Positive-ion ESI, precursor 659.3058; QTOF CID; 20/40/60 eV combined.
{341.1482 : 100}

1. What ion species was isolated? [2M+Na]+
2. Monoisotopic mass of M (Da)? 318.1580
3. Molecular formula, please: C17H22N2O4
4. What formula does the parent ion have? C34H44N4NaO8+
5. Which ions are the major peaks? 341.1482 C17H22N2NaO4+
